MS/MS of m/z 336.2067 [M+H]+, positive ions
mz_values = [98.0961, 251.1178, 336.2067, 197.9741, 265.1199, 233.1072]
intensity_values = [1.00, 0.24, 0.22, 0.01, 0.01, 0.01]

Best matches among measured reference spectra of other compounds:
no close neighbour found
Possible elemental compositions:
C13H26F5N3O (-0.5 ppm), C13H29N5O3S (+0.9 ppm), C21H25N3O (-1.0 ppm), C16H25F4N3 (+2.9 ppm); 9 CHNOPSFCl formulas within 5 ppm
Chemical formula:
C21H25N3O
Best-matching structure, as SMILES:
n1c(CN2CCCCC2)n(CCOc2ccccc2)c2ccccc12
Instrument:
Orbitrap ID-X
Which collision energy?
30% (normalized)
